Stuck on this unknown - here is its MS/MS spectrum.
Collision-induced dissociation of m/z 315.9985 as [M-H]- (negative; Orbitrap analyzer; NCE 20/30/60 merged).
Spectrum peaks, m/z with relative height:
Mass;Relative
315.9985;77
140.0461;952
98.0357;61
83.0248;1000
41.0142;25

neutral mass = 317.0059
precursor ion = C11H11ClN3O2S2-
fragments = 140.0461 C5H6N3O2-; 98.0357 C3H4N3O-; 83.0248 C3H3N2O-
formula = C11H12ClN3O2S2
rdbe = 7
groups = amide, thioether, thiophene, aryl chloride
smiles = CC(=O)NC1=NN(C(C)=O)C(C)(c2ccc(Cl)s2)S1
